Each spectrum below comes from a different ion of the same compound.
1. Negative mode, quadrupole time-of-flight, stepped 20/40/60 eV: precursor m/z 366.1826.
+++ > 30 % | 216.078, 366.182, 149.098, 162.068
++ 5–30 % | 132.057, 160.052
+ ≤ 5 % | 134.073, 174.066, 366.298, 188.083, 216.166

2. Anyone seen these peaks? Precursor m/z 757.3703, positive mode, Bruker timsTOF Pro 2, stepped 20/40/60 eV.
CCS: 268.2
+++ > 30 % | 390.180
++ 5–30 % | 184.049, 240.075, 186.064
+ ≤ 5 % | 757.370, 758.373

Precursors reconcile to 367.1899 from 366.1826 as [M-H]-; 367.1905 from 757.3703 as [2M+Na]+.
{"formula": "C21H25N3O3", "fragments": "from the [2M+Na]+ precursor, 390.180 C21H25N3NaO3+, 240.075 C11H11N3NaO2+, 186.064 C8H9N3NaO+, 184.049 C8H7N3NaO+", "smiles": "Cc1ccc(C(C)C)c(OC(C)C(=O)N2CC(=O)Nc3c(C)ccnc32)c1", "name": "8-methyl-4-{2-[5-methyl-2-(propan-2-yl)phenoxy]propanoyl}-1H,2H,3H,4H-pyrido[2,3-b]pyrazin-2-one"}
